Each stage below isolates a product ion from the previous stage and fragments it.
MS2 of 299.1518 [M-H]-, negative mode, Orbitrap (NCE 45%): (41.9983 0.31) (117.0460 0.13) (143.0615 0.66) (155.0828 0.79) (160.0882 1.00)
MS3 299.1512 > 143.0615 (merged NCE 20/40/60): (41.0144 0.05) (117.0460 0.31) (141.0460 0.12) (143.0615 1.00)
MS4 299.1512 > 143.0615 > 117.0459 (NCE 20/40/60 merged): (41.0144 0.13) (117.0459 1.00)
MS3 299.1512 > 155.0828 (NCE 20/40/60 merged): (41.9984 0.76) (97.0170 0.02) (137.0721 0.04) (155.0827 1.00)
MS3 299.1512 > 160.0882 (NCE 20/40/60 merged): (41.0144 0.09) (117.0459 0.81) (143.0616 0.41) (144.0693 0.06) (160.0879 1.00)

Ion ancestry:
C16H19N4O2- -(C7H12N2O2)-> C9H7N2- -(C2H2)-> C7H5N2-
C16H19N4O2- -(C9H8N2)-> C7H11N2O2-
C16H19N4O2- -(C7H9NO2)-> C9H10N3-
formula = C16H20N4O2
smiles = CC(NC(=O)C1CCN(C)C(=O)C1)c1nc2ccccc2[nH]1
